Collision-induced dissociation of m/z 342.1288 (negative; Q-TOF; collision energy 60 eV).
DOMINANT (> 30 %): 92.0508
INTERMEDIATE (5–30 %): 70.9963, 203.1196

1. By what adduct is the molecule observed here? [M-H]-
2. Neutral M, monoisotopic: 343.1354
3. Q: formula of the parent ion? C18H20N3O2S-
4. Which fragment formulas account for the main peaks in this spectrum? 203.1196 C12H15N2O-, 92.0508 C6H6N-
5. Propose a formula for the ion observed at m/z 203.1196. C12H15N2O-
6. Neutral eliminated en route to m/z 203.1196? C6H5NOS
7. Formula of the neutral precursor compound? C18H21N3O2S
8. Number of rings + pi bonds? 10
9. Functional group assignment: amide; benzene ring; piperidine; thiazole
10. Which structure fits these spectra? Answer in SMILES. Cc1nc(CC(=O)N2CCC(C(=O)Nc3ccccc3)CC2)cs1
